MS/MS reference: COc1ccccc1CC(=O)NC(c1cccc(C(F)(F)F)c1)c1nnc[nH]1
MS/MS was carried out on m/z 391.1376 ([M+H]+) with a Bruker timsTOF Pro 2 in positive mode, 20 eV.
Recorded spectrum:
weak (≤ 5 %): m/z 174.0535 [C8H7F3N+] 346.1169
medium (5–30 %): m/z 121.0658 166.0872 [C9H12NO2+] 243.0863 [C10H10F3N4+] 391.1392 [C19H18F3N4O2+]
strong (> 30 %): m/z 226.0594 [C10H7F3N3+]
